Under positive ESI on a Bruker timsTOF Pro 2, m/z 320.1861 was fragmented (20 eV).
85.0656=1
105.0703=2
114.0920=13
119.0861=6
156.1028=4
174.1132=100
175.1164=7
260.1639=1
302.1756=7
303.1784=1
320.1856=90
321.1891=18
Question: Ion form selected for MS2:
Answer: [M+H]+
Question: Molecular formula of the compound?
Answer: C18H25NO4
Question: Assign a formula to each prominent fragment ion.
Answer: 302.1756 C18H24NO3+; 174.1132 C8H16NO3+; 114.0920 C6H12NO+
Question: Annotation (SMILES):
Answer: C1CCOC1CN(CCC(=O)O)C(=O)CCc1ccccc1C
